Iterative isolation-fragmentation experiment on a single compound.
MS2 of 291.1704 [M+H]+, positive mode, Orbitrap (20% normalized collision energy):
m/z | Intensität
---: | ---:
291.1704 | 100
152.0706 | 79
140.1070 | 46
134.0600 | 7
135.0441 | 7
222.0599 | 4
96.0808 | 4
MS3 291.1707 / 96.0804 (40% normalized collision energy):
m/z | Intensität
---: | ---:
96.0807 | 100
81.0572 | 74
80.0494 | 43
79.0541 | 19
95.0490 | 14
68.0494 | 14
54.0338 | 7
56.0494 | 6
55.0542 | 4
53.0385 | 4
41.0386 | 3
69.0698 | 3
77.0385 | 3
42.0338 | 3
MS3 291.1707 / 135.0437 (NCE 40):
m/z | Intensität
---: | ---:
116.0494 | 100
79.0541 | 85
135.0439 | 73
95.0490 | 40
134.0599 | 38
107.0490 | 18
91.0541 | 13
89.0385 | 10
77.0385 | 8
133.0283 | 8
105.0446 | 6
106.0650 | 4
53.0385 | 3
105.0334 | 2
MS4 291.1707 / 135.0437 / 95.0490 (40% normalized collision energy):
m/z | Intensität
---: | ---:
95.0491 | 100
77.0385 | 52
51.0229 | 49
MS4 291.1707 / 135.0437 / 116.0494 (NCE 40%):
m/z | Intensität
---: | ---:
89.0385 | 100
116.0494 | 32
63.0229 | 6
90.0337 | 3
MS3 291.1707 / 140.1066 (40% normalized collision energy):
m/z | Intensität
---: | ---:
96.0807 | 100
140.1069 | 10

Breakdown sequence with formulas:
C16H23N2O3+, minus C10H13NO3 gives C6H10N+
C16H23N2O3+, minus C8H16N2O gives C8H7O2+, minus C2O gives C6H7O+
C16H23N2O3+, minus C8H9NO2 gives C8H14NO+
formula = C16H22N2O3
smiles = C(=O)(O)c1ccccc1CNC(=O)CCC1CCCNC1
